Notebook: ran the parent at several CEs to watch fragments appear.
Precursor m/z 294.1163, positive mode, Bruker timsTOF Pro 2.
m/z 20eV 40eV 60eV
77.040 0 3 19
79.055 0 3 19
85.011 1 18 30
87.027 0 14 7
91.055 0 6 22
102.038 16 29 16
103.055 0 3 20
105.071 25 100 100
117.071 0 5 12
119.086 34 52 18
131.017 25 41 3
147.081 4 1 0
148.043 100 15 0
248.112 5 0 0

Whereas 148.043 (C5H10NO2S+) is the most intense fragment under gentle conditions, 105.071 (C8H9+) prevails under harsh ones.
What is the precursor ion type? [M+H]+
Can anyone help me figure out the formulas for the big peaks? 148.043 C5H10NO2S+, 131.017 C5H7O2S+, 119.086 C9H11+, 117.071 C9H9+, 105.071 C8H9+, 103.055 C8H7+, 102.038 C4H8NS+, 91.055 C7H7+
What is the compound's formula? C15H19NO3S
SMILES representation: Cc1ccc(CCC(=O)NC2(C(=O)O)CCSC2)cc1
